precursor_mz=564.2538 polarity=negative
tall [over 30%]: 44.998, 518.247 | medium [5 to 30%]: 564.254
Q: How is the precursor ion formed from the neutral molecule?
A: [M+HCOO]-
Q: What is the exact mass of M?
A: 519.2570
Q: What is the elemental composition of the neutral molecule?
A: C25H32F3N7O2
Q: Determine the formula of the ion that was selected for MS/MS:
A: C26H33F3N7O4-
Q: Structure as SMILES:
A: CC(=O)N1CCN(CCOc2ccc(C3CCN(C4=Nn5c(nnc5C(F)(F)F)CC4)CC3)cc2)CC1
Q: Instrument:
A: Orbitrap ID-X
Q: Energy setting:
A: 15% (normalized)
